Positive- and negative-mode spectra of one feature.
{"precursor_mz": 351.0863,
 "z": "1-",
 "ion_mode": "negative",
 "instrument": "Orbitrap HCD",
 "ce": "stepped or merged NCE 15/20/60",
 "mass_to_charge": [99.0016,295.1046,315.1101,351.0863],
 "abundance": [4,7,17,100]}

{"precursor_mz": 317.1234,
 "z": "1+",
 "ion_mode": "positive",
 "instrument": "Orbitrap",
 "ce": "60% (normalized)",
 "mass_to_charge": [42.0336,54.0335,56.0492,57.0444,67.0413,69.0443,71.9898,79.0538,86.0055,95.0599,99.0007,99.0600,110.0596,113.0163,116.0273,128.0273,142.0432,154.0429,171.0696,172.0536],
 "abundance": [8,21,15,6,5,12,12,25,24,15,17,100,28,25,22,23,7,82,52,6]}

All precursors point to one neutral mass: 316.1169 from 351.0863 as [M+Cl]-, 316.1161 from 317.1234 as [M+H]+.
{"formula": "C13H18F2N4OS", "fragments": "from the [M+Cl]- precursor, 315.1101 C13H17F2N4OS-, 295.1046 C13H16FN4OS-", "smiles": "Cc1nnc(N2CC(NC(=O)C3CCC(F)(F)CC3)C2)s1"}
